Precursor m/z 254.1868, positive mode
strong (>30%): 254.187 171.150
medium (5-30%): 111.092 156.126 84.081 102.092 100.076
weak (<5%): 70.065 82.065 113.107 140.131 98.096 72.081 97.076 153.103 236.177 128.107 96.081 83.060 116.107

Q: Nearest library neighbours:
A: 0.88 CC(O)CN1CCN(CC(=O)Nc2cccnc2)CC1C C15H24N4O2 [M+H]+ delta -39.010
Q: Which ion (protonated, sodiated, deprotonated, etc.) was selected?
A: [M+H]+
Q: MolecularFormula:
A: C13H23N3O2
Q: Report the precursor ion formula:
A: C13H24N3O2+
Q: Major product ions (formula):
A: 171.150 C9H19N2O+, 156.126 C8H16N2O+, 111.092 C6H11N2+, 102.092 C5H12NO+, 84.081 C5H10N+
Q: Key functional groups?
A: alcohol; tertiary amine; piperazine
Q: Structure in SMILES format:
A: Cc1cc(CN2CCN(CC(C)O)C(C)C2)no1
Q: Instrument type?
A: Bruker timsTOF Pro 2
Q: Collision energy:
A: stepped 20/40/60 eV
Q: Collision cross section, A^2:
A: 159.2
